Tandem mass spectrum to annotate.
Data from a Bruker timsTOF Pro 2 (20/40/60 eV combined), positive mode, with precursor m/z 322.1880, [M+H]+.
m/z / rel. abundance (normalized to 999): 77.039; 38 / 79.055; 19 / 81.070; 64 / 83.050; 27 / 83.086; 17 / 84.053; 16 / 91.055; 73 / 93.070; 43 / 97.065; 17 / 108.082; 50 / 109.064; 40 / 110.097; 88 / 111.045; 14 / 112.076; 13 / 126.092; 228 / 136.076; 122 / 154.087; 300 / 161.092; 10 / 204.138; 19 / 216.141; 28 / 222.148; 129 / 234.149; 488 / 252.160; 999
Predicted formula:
C15H23N5O3
In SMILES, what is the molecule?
O=C(CC1(n2cnnn2)CCOCC1)N1CCC2CCC(O)C21
